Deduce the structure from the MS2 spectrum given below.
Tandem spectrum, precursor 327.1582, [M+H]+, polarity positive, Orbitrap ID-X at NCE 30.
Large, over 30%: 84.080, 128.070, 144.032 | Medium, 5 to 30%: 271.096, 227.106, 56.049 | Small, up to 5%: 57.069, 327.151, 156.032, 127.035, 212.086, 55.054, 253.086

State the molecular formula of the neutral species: C15H23ClN4O2. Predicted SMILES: CN(c1ncc(Cl)cn1)C1CCN(C(=O)OC(C)(C)C)CC1.
